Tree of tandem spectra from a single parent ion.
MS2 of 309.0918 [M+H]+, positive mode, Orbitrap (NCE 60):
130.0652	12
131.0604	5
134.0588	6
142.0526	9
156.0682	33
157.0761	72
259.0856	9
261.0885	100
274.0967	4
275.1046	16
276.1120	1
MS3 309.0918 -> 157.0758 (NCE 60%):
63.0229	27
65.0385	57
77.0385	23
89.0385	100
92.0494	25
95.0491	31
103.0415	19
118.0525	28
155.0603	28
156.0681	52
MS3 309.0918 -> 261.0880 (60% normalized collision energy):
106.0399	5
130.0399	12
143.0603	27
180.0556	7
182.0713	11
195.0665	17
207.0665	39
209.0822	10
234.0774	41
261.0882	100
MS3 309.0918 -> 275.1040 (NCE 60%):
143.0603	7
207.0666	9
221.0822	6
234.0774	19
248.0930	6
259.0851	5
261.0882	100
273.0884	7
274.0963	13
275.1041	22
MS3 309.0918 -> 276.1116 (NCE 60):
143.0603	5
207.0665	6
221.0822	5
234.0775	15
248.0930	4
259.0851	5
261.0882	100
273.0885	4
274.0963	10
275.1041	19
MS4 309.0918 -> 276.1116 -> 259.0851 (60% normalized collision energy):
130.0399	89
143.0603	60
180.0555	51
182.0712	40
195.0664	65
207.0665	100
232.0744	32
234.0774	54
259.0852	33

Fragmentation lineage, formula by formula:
C15H13N6S+ -(C5H4N4S)-> C10H9N2+
C15H13N6S+ -(CH4S)-> C14H9N6+
C15H13N6S+ -(H2S)-> C15H11N6+
C15H13N6S+ -(HS)-> C15H12N6+ -(H3N)-> C15H9N5+
Identify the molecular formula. C15H12N6S
Propose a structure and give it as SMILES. Cc1nc2ccccc2nc1CSc1ncnc2nc[nH]c12
